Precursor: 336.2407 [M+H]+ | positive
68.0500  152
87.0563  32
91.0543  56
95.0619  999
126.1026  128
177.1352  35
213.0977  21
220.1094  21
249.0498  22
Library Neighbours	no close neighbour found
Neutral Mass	335.2321
Formula	C17H29N5O2
Fragments	126.1026 C6H12N3+, 95.0619 C5H7N2+, 91.0543 C7H7+, 87.0563 C3H7N2O+, 68.0500 C4H6N+
Smiles	CN(Cc1cnn(C)c1)C(=O)NCCNC(=O)CC1CCCCC1
Instrument	Bruker timsTOF Pro 2
Collision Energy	20/40/60 eV combined
